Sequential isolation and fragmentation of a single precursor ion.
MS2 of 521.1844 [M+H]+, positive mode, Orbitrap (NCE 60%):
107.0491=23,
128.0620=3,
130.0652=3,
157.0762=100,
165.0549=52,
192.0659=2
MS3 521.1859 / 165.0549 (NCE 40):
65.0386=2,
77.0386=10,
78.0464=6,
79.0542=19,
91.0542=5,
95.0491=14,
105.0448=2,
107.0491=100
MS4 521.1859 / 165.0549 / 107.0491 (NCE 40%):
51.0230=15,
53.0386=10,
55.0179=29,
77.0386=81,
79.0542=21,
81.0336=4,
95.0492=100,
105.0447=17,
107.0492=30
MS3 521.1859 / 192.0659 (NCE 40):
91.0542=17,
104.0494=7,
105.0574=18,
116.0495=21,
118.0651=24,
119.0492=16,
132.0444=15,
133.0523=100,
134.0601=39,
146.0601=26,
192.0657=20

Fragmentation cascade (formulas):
C27H29N4O5S+, minus C18H20N4O2S gives C9H9O3+, minus C2H2O2 gives C7H7O+
- Provide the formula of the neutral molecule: C27H28N4O5S
- What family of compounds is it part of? Organoheterocyclic compounds > Azoles > Pyrazoles
- Connectivity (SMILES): O=C(COc1cccc(CN(Cc2ccc(-n3cccn3)cc2)S(=O)(=O)c2cccnc2)c1)OC(C)C
- What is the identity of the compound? Taprenepag isopropyl
